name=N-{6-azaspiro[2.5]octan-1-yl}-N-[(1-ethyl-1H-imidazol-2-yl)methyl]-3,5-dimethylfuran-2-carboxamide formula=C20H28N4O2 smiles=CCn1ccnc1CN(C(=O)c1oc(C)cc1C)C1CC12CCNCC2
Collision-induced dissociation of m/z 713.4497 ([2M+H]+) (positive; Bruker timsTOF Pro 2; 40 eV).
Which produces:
81.0430 (3), 109.0748 (2), 153.1048 (5), 205.1363 (6), 248.1390 (9), 261.1723 (3), 357.2294 (100)
